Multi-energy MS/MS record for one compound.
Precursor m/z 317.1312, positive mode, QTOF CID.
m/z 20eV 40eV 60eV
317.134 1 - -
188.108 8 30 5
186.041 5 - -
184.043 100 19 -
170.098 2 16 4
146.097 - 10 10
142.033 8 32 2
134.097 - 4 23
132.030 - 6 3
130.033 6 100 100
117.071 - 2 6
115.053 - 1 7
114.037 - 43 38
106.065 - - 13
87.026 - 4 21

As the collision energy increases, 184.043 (C8H10NO2S+) gives way to 130.033 (C5H8NOS+) as the dominant ion.
adduct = [M+H]+
fragments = 188.108 C12H14NO+, 184.043 C8H10NO2S+, 146.097 C10H12N+, 142.033 C6H8NOS+, 134.097 C9H12N+, 130.033 C5H8NOS+, 114.037 C5H8NS+, 106.065 C7H8N+
formula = C17H20N2O2S
smiles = Cc1sc(=O)n(CCC(=O)Nc2ccc3c(c2)CCC3)c1C
